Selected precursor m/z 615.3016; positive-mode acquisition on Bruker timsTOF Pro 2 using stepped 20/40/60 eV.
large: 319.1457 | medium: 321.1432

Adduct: [2M+Na]+
Formula: C15H24N2O2S
